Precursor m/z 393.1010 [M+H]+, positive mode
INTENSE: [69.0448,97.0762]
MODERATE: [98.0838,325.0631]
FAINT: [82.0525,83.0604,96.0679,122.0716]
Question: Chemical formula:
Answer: C15H16F4N4O2S
Question: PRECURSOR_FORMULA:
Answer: C15H17F4N4O2S+
Question: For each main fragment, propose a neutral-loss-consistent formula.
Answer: 325.0631 C12H13F4N2O2S+; 98.0838 C5H10N2+; 97.0762 C5H9N2+; 82.0525 C4H6N2+; 69.0448 C3H5N2+
Question: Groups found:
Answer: tertiary amine, sulfonamide, benzene ring, piperazine, imidazole, trifluoromethyl, aryl fluoride
Question: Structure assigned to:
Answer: 4-[4-fluoro-3-(trifluoromethyl)benzenesulfonyl]-2-(1H-imidazol-2-yl)-1-methylpiperazine
Question: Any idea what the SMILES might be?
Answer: CN1CCN(S(=O)(=O)c2ccc(F)c(C(F)(F)F)c2)CC1c1ncc[nH]1
Question: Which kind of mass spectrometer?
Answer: Bruker timsTOF Pro 2
Question: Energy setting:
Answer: 40 eV
Question: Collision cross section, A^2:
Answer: 182.1
